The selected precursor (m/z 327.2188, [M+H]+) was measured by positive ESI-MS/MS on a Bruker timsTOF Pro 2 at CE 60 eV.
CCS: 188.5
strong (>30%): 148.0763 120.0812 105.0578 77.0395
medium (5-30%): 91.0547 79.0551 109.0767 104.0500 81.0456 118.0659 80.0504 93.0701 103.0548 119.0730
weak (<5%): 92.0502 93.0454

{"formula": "C19H26N4O", "smiles": "CCn1cc(C2CCN(C(=O)c3ccc(N(C)C)cc3)CC2)cn1"}
